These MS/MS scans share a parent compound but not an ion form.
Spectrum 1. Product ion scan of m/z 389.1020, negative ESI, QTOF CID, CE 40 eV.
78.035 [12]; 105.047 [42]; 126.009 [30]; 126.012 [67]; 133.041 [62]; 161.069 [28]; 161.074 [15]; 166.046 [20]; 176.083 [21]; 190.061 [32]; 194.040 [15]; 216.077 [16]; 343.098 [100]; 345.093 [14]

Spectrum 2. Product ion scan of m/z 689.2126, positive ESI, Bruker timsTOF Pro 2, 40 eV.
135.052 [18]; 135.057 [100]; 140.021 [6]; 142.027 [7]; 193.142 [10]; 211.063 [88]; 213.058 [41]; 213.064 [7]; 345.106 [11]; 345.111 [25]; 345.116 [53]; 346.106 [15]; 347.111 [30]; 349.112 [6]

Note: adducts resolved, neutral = 344.1038 from 389.1020 as [M+HCOO]-, 344.1027 from 689.2126 as [2M+H]+.
Formula: C17H17ClN4O2
Fragments: from the [M+HCOO]- precursor, 343.098 C17H16ClN4O2-, 190.061 C9H8N3O2-, 176.083 C9H10N3O-, 133.041 C7H5N2O-, 126.012 C6H5ClN-
Smiles: O=C(NCc1ccncc1)NC1CCN(c2ccc(Cl)cc2)C1=O
